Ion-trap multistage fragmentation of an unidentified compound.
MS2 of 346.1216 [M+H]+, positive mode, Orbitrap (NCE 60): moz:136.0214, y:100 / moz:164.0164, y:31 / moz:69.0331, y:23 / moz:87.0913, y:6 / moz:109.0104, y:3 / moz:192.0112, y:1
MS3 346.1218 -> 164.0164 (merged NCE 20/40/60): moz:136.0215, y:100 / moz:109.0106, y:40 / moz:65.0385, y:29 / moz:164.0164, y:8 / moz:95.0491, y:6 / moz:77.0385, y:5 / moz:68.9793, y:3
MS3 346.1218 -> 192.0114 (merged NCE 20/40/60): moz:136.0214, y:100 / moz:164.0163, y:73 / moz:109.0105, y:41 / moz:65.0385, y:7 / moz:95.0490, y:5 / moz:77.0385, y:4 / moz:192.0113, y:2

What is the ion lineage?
C17H20N3O3S+ -(C9H14N2O2)-> C8H6NOS+
C17H20N3O3S+ -(C8H14N2O)-> C9H6NO2S+
1. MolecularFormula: C17H19N3O3S
2. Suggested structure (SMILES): O=C(Cn1c(=O)sc2ccccc21)N1CCN(C(=O)C2CC2)CC1
